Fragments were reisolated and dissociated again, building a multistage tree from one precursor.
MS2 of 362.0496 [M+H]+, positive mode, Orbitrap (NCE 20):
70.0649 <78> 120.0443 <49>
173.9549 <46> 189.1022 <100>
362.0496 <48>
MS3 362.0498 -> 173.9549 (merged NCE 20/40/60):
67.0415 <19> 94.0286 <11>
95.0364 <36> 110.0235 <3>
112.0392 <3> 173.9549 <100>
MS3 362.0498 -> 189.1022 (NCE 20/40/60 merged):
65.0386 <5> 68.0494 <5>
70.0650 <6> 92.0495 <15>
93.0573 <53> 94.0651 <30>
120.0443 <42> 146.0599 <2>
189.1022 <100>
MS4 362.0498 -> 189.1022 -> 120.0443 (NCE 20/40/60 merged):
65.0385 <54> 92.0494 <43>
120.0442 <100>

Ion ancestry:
C16H17BrN3O2+ -(C11H12N2O)-> C5H5BrNO+
C16H17BrN3O2+ -(C5H4BrNO)-> C11H13N2O+ -(C4H7N)-> C7H6NO+
1. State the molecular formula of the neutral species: C16H16BrN3O2
2. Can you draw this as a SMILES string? O=C(Cc1cccnc1)N1CCC(Oc2ccncc2Br)C1
